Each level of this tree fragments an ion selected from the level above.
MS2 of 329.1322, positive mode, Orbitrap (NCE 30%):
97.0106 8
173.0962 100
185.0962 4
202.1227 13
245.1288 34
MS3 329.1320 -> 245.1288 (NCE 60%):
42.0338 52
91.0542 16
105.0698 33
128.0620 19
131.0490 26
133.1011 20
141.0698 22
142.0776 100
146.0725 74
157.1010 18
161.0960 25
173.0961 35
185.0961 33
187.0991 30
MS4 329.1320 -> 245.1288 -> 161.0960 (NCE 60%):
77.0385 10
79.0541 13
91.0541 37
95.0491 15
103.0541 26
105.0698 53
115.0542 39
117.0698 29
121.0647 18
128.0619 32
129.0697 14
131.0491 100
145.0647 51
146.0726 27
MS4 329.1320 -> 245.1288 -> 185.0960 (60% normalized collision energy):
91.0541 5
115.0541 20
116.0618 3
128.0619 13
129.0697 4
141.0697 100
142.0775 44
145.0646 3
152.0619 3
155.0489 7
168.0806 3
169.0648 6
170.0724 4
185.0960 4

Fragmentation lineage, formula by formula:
C18H21N2O2S+ -(C4H4S)-> C14H17N2O2+ -(C3H4N2O)-> C11H13O+
C18H21N2O2S+ -(C4H4S)-> C14H17N2O2+ -(CH4N2O)-> C13H13O+
Q: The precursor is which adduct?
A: [M+H]+
Q: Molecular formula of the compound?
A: C18H20N2O2S
Q: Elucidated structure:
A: Cc1cc2c(cc1C)C1CC(C)(O2)N(Cc2cccs2)C(=O)N1
